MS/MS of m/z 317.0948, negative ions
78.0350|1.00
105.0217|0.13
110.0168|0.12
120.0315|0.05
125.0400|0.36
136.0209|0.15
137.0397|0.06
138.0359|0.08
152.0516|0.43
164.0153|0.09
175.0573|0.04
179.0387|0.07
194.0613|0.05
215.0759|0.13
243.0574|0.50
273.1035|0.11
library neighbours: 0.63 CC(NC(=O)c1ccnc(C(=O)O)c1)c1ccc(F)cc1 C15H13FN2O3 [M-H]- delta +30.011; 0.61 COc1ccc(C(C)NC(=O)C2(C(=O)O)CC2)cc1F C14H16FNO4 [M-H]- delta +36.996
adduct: [M-H]-
candidate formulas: C16H21ClF2S (+0.1 ppm), C16H15FN2O4 (+1.5 ppm), C14H20FO5P (-3.7 ppm), C11H15F5N2O3 (+5.6 ppm), C12H21ClF2O5 (-7.8 ppm); 68 CHNOPSFCl formulas within 10 ppm
formula: C16H15FN2O4
fragments: 243.0574 C13H8FN2O2-, 152.0516 C8H7FNO-, 110.0168 C6H3FO-, 105.0217 C6H3NO-, 78.0350 C5H4N-
groups: carboxylic acid; amide; methoxy; benzene ring; pyridine; aryl fluoride
smiles: COc1ccc(C(C)NC(=O)c2cccc(C(=O)O)n2)cc1F
instrument: Bruker timsTOF Pro 2
collision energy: 40 eV
ccs: 184.4
